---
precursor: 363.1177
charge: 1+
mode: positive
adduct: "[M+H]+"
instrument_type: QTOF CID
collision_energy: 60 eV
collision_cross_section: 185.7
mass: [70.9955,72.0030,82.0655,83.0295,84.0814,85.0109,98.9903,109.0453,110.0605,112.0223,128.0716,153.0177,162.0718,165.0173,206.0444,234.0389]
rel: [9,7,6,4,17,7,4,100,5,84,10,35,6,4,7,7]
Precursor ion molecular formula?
C18H20FN2O3S+
Proposed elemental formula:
C18H19FN2O3S
What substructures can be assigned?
carboxylic acid; amide; benzene ring; piperidine; thiazole; aryl fluoride
Connectivity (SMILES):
c1cc(F)ccc1Cc1nc(C)c(C(=O)N2CCCC(C(=O)O)C2)s1
